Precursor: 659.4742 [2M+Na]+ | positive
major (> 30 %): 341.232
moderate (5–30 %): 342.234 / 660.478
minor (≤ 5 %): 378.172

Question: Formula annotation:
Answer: C18H30N4O
Question: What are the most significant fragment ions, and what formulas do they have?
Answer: 341.232 C18H30N4NaO+
Question: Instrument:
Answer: Bruker timsTOF Pro 2
Question: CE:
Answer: 20 eV
Question: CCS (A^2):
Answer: 261.1
